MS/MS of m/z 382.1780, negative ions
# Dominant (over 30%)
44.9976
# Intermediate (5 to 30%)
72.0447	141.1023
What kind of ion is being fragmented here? [M+HCOO]-
Candidate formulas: C15H26F3N3S (-0.5 ppm), C17H24FN3O3 (-1.1 ppm), C12H25ClFN7O (+1.4 ppm), C11H25FN7O2P (+2.0 ppm); 16 CHNOPSFCl formulas within 5 ppm
Empirical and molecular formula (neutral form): C17H24FN3O3
Functional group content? amide; urea; benzene ring; piperidine; aryl fluoride
Predicted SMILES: C(=O)(NCc1ccc(OCC)c(F)c1)N1CCCC(C(=O)NC)C1
Instrument: Orbitrap ID-X
Energy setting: 60% (normalized)
